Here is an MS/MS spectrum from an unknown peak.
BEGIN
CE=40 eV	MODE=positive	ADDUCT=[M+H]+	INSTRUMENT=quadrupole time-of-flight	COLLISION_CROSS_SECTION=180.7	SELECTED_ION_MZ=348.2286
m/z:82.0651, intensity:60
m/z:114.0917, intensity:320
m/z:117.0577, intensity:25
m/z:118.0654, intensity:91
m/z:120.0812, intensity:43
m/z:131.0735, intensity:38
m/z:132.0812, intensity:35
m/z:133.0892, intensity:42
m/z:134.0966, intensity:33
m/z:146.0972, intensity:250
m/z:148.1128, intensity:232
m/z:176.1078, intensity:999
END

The [M+H]+ assignment implies a neutral mass of 348.2286 - 1.0073 = 347.2213 Da.
Formula: C19H29N3O3, +1.2 ppm, RDBE 7 (one of 19 candidates at 10 ppm).
Product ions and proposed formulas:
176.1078 C11H14NO+, loss of C8H16N2O2
148.1128 C10H14N+, loss of C9H16N2O3
146.0972 C10H12N+, loss of C9H18N2O3
120.0812 C8H10N+, loss of C11H20N2O3
118.0654 C8H8N+, loss of C11H22N2O3
114.0917 C6H12NO+, loss of C13H18N2O2
82.0651 C5H8N+, loss of C14H22N2O3
Assign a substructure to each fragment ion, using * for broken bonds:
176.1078 *Cc1ccccc1N1CCOCC1
120.0812 *c1ccccc1CN(*)C
118.0654 *c1ccccc1CN(*)C
114.0917 *C1(COC)CCCN1
Identity: 2-(methoxymethyl)-N-methyl-N-{[2-(morpholin-4-yl)phenyl]methyl}pyrrolidine-2-carboxamide, C19H29N3O3, structure COCC1(C(=O)N(C)Cc2ccccc2N2CCOCC2)CCCN1.
